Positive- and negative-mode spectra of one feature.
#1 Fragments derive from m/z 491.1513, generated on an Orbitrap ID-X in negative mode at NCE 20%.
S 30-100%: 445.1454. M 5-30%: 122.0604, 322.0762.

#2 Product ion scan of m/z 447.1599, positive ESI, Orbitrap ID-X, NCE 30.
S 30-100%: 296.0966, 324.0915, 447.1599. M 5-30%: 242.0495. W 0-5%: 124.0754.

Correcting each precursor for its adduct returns 446.1531 from 491.1513 as [M+HCOO]-, 446.1526 from 447.1599 as [M+H]+.
Q: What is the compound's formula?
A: C23H22N6O2S
Q: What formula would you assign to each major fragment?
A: from the [M+HCOO]- precursor, 445.1454 C23H21N6O2S-; 322.0762 C16H12N5OS-
Q: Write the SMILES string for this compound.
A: COc1cccc(NC(=O)C2CCN(c3nc4ccc(-c5cncnc5)nc4s3)CC2)c1
Q: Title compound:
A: N-(3-METHOXYPHENYL)-1-[5-(PYRIMIDIN-5-YL)-[1,3]THIAZOLO[5,4-B]PYRIDIN-2-YL]PIPERIDINE-4-CARBOXAMIDE
